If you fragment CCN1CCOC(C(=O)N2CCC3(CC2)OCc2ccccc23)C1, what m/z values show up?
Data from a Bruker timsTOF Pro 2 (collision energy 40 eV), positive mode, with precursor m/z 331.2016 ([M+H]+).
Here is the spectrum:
INTENSE: [114.092]
MODERATE: [84.081 86.097 331.203]
FAINT: [190.123 143.086 172.113 155.086]
CCS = 187.9
